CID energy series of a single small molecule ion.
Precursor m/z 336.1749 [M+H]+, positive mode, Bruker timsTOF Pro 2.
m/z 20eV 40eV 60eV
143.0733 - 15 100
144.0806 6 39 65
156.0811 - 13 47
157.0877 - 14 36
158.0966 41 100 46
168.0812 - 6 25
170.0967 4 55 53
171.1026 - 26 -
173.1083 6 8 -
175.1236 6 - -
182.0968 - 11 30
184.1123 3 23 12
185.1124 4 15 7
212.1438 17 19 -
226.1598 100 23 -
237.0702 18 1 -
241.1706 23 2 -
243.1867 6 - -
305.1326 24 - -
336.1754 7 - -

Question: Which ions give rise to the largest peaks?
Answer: 305.1326 C16H21N2O2S+; 237.0702 C11H13N2O2S+; 158.0966 C11H12N+; 157.0877 C11H11N+; 156.0811 C11H10N+; 144.0806 C10H10N+; 143.0733 C10H9N+
Question: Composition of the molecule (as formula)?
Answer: C17H25N3O2S
Question: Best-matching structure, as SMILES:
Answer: Cc1cccc2[nH]cc(CCNS(=O)(=O)N(C)C(C)C3CC3)c12
